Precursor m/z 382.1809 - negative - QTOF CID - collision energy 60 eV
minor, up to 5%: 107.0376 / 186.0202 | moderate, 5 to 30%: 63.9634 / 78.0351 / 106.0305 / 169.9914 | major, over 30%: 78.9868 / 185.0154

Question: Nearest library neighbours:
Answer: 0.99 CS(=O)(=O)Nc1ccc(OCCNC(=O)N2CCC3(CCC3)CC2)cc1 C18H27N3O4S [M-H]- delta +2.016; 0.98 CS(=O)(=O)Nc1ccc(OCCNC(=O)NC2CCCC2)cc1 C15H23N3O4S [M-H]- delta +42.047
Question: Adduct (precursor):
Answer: [M-H]-
Question: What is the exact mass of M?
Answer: 383.1879
Question: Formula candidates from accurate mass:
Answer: C18H29N3O4S (+0.8 ppm), C17H31ClFNO5 (+1.8 ppm), C15H28ClF2N5O2 (-4.7 ppm), C16H26FN7OS (-5.7 ppm), C22H21N7 (+6.1 ppm); 63 CHNOPSFCl formulas within 10 ppm
Question: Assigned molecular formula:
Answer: C18H29N3O4S
Question: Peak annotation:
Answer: 185.0154 C7H7NO3S-; 169.9914 C6H4NO3S-; 106.0305 C6H4NO-; 78.9868 CH3O2S-; 63.9634 O2S-
Question: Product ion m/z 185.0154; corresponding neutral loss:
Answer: C11H21N2O
Question: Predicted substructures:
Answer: aniline nitrogen; sulfonamide; urea; benzene ring
Question: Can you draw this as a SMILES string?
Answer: CC1CCCC(NC(=O)NCCOc2ccc(NS(C)(=O)=O)cc2)CC1
